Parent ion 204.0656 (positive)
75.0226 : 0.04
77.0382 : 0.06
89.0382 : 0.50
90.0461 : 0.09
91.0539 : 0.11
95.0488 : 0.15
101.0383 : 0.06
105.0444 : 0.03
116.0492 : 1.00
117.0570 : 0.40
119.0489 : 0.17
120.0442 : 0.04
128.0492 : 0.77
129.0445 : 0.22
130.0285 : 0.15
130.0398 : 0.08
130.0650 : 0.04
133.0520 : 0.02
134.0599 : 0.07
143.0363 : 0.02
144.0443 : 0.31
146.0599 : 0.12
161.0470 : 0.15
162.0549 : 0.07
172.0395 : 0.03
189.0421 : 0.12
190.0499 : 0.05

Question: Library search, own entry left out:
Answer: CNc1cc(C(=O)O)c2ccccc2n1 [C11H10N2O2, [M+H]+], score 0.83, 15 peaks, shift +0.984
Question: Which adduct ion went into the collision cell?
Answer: [M+H]+
Question: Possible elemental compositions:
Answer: C11H9NO3 (+0.4 ppm), C9H11F2NS (+1.5 ppm), C6H12F3NOS (-4.2 ppm), C6H10ClN5O (+4.6 ppm)
Question: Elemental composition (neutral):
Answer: C11H9NO3
Question: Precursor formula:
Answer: C11H10NO3+
Question: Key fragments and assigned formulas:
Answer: 189.0421 C10H7NO3+, 162.0549 C9H8NO2+, 161.0470 C9H7NO2+, 146.0599 C9H8NO+, 144.0443 C9H6NO+, 128.0492 C9H6N+, 117.0570 C8H7N+, 116.0492 C8H6N+
Question: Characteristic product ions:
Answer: 77.0382 = phenyl
Question: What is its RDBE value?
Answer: 8
Question: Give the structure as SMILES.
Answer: COc1cc(C(=O)O)c2ccccc2n1
Question: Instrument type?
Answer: Orbitrap ID-X
Question: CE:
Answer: NCE 60%
